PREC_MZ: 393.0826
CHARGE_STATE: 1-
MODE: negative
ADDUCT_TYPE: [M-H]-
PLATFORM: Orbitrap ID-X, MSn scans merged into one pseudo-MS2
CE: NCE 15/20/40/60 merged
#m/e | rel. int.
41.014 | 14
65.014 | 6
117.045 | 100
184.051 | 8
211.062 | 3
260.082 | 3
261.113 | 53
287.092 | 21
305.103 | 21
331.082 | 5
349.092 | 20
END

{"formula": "C19H14N4O6", "smiles": "O=C(O)c1cc(Nc2ccccc2C(=O)O)nc(Nc2ccccc2C(=O)O)n1"}
